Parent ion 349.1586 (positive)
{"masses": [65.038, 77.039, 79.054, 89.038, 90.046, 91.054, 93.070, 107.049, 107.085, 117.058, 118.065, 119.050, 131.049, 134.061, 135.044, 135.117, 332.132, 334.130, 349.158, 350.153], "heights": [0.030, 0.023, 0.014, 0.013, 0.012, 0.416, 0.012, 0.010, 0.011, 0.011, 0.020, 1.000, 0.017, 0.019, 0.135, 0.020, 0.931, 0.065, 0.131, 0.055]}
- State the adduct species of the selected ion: [M+H]+
- What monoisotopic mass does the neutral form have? 348.1508
- Which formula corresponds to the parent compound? C18H24N2O3S
- Give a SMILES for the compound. CC1(C)C2CCC13CS(=O)(=O)N(Cc1cccc(C(N)=O)c1)C3C2
- MS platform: Bruker timsTOF Pro 2
- Energy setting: 20/40/60 eV combined
- CCS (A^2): 177.6
